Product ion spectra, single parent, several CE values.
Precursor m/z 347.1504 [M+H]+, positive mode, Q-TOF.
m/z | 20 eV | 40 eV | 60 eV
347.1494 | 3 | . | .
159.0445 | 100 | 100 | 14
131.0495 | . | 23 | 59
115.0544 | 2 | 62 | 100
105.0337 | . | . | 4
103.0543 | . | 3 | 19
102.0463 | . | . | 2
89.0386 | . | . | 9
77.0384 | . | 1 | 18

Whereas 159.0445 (C10H7O2+) is the most intense fragment under gentle conditions, 115.0544 (C9H7+) prevails under harsh ones.
Fragments	159.0445 C10H7O2+; 131.0495 C9H7O+; 115.0544 C9H7+; 103.0543 C8H7+; 77.0384 C6H5+
Formula	C20H18N4O2
Smiles	N#Cc1ccnc(N2CCN(C(=O)C3=Cc4ccccc4OC3)CC2)c1
